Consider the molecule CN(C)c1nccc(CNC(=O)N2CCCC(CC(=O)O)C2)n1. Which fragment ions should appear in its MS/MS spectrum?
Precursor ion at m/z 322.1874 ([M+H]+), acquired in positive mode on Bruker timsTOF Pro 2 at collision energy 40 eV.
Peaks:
s (>30%)	179.0934 136.0877
m (5-30%)	126.0920
w (<5%)	144.1030 108.0814 81.0702
